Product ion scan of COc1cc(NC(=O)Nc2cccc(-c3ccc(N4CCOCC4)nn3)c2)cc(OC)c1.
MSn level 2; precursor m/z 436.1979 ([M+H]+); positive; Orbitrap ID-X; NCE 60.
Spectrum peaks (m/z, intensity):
86.0599 2
154.0860 12
155.0601 2
198.0660 20
199.0739 3
239.0928 17
257.1394 4
283.1191 100
